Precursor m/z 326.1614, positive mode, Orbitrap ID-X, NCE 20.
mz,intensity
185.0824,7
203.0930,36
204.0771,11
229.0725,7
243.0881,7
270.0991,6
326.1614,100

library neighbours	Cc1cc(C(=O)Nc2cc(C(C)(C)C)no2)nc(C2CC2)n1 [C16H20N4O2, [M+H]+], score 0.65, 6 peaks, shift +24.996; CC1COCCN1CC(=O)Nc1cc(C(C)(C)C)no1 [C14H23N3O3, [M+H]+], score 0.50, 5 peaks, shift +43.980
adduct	[M+H]+
candidate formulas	C9H21ClFN9O (-0.1 ppm), C17H19N5O2 (+0.8 ppm), C14H28FNO2S2 (-1.3 ppm), C12H22F3N5S (-2.1 ppm), C16H24ClN3O2 (-4.9 ppm); 16 CHNOPSFCl formulas within 5 ppm
formula	C17H19N5O2
smiles	CC(C)(C)c1cc(NC(=O)c2ccc3nc(C4CC4)cn3n2)on1
